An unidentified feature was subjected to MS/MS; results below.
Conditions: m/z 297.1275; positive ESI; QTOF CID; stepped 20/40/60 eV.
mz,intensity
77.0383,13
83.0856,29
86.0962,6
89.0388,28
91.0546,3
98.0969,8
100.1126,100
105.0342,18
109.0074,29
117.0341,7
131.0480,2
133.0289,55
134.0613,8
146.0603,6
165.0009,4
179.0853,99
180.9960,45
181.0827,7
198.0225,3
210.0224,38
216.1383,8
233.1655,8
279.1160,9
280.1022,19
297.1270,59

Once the [M+H]+ adduct is accounted for, M = 297.1275 - 1.0073 = 296.1202 Da.
Neutral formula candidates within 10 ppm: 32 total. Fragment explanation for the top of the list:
C12H14F2N6O +1.7 ppm, 74%
C14H20N2O3S +2.6 ppm, 93%
C9H21ClN6OS +5.5 ppm, 75%
C8H21N6O2PS +6.1 ppm, 77%
Top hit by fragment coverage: C14H20N2O3S [+2.6 ppm, RDBE 6]
What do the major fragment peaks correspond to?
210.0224 C9H8NO3S+, loss of C5H13N
180.9960 C8H5O3S+, loss of C6H16N2
100.1126 C6H14N+, loss of C8H7NO3S
89.0388 C7H5+, loss of C7H16N2O3S
83.0856 C6H11+, loss of C8H10N2O3S
Matched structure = N-(1-aminohexan-2-yl)-1-benzofuran-2-sulfonamide, C14H20N2O3S, CCCCC(CN)NS(=O)(=O)c1cc2ccccc2o1
